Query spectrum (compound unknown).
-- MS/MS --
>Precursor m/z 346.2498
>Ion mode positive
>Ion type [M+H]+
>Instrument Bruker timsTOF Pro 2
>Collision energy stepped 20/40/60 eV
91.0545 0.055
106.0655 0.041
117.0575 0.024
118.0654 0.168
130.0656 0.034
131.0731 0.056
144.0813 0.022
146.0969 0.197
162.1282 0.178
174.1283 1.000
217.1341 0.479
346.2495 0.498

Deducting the [M+H]+ adduct from the precursor gives 346.2498 - 1.0073 = 345.2425 Da.
The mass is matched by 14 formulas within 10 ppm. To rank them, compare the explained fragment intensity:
C20H31N3O2 +2.6 ppm, 100%
C25H31N -9.1 ppm, 79%
C10H29F2N9O2 +3.8 ppm, 29%
C15H29F2N7 -7.9 ppm, 16%
m/z 217.1341 -> C13H17N2O+ (from C20H31N3O2); no match within C25H31N.
Fragment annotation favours C20H31N3O2, with a +2.6 ppm error and RDBE of 7.
With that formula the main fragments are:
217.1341 C13H17N2O+, loss of C7H15NO
174.1283 C12H16N+, loss of C8H16N2O2
162.1282 C11H16N+, loss of C9H16N2O2
146.0969 C10H12N+, loss of C10H20N2O2
131.0731 C9H9N+, loss of C11H23N2O2
130.0656 C9H8N+, loss of C11H24N2O2
118.0654 C8H8N+, loss of C12H24N2O2
106.0655 C7H8N+, loss of C13H24N2O2
91.0545 C7H7+, loss of C13H25N3O2; benzyl/tropylium
It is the C20H31N3O2 compound drawn as O=C(NCc1ccccc1N1CCCCC1)NCC1CCCC(O)C1.
